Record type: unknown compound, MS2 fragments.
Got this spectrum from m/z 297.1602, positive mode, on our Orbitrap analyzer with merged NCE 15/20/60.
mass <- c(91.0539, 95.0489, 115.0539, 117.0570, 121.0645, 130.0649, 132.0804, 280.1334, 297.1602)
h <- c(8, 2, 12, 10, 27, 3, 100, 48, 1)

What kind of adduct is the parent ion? [M+H]+. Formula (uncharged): C18H20N2O2. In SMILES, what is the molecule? COc1cccc(CC(=O)NC2Cc3ccccc3C2N)c1.
